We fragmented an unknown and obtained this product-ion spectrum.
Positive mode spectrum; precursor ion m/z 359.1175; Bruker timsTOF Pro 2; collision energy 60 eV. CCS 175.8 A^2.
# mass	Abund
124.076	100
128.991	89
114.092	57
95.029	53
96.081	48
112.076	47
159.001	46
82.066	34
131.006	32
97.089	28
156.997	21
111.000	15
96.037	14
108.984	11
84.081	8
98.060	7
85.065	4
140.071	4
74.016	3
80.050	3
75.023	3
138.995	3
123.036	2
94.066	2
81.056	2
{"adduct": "[M+H]+", "formula": "C16H20ClFN2O4", "smiles": "CNC(=O)C1(COC)CCCN1C(=O)COc1ccc(F)cc1Cl", "name": "1-[2-(2-chloro-4-fluorophenoxy)acetyl]-2-(methoxymethyl)-N-methylpyrrolidine-2-carboxamide"}
